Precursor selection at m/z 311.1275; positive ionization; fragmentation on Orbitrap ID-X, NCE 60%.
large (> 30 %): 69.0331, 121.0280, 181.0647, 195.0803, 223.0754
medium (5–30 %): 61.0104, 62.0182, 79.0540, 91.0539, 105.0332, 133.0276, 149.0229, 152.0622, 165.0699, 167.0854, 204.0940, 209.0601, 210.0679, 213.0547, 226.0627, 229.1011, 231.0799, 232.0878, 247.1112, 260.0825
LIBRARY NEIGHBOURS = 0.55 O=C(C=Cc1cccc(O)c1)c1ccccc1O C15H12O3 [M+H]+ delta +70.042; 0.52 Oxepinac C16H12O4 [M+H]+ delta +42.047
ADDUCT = [M+H-H2O]+
FORMULA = C19H20O5
RDBE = 10
SMILES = CC1CC(=O)C2=C(CCC3(O)C2C(=O)c2cccc(O)c2C3O)C1
NAME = Panglimycin C
